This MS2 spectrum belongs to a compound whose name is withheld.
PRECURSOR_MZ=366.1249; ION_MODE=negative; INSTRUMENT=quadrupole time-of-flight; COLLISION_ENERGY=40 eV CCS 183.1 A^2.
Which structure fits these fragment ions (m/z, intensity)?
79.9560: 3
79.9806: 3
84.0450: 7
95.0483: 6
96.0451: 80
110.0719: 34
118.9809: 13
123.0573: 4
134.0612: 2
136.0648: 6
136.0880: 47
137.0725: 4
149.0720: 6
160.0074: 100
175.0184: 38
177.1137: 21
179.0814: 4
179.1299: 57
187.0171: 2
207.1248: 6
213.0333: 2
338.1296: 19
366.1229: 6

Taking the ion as [M-H]-, the neutral mass is 366.1249 + 1.0073 = 367.1322 Da.
Formula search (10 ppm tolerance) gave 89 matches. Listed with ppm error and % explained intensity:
C14H19FN7O2P 0.0 ppm, 99%
C12H22FN5O5S -1.1 ppm, 100%
C15H21N5O4S +2.0 ppm, 100%
C13H26N3O5PS -2.5 ppm, 100%
C14H26ClN3O4S -2.9 ppm, 100%
Parsimony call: C15H21N5O4S (+2.0 ppm, RDBE 8) beats C12H22FN5O5S, which covers the fragments equally but needs more heteroatom kinds.
Explained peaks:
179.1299 C9H15N4-, loss of C6H5NO4S
175.0184 C5H7N2O3S-, loss of C10H13N3O
160.0074 C5H6NO3S-, loss of C10H14N4O
136.0880 C7H10N3-, loss of C8H10N2O4S
96.0451 C5H6NO-, loss of C10H14N4O3S
Q: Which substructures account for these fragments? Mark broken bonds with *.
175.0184 *NS(=O)(=O)c1c(C)noc1C
160.0074 *S(=O)(=O)c1c(C)noc1C
136.0880 *CCN(*)c1cc(C)nn1C
96.0451 *c1c(C)noc1C
With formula C15H21N5O4S, the structure that explains the spectrum is Cc1cc(N2CCCC(NS(=O)(=O)c3c(C)noc3C)C2=O)n(C)n1.
